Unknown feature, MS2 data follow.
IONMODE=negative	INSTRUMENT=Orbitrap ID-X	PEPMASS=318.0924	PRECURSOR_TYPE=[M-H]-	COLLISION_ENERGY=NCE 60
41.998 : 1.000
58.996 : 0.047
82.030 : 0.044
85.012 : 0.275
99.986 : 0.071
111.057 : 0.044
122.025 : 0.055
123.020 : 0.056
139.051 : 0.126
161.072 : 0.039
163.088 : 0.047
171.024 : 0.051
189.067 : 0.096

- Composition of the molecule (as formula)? C15H17N3O3S
- Assigned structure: O=C(CN1C(=O)NC2(CCSC2)C1=O)NCc1ccccc1
